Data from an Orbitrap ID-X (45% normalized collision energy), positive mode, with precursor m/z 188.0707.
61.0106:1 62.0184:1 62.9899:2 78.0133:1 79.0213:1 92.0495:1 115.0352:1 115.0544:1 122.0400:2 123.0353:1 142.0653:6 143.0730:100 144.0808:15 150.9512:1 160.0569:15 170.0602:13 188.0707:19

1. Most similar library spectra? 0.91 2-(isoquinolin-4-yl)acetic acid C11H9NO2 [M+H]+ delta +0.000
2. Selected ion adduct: [M+H]+
3. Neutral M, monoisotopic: 187.0633
4. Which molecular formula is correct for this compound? C11H9NO2
5. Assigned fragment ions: 170.0602 C11H8NO+, 144.0808 C10H10N+, 143.0730 C10H9N+, 142.0653 C10H8N+
6. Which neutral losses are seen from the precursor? H2O (water) to 170.0602; CO2 (carbon dioxide) to 144.0808; CH2O2 (formic acid (or H2O + CO)) to 142.0653
7. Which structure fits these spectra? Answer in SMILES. c1c(CC(=O)O)ccc2cnccc12
8. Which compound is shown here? 2-(isoquinolin-6-yl)acetic acid
